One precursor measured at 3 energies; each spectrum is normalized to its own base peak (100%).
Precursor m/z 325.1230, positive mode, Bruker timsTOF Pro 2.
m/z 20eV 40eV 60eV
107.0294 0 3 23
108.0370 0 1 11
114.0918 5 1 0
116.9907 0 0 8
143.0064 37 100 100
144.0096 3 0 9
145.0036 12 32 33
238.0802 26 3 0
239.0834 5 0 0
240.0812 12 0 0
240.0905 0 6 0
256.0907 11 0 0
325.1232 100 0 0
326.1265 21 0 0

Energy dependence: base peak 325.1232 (C15H19ClFN4O+) at low CE -> 143.0064 (C7H5ClF+) at high CE.
Question: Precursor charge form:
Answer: [M+H]+
Question: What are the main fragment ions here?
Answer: 256.0907 C13H16ClFNO+, 238.0802 C13H14ClFN+, 143.0064 C7H5ClF+, 108.0370 C7H5F+, 107.0294 C7H4F+
Question: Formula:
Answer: C15H18ClFN4O
Question: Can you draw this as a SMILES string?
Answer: OC1(Cn2ccnn2)CCCN(Cc2ccc(Cl)c(F)c2)C1
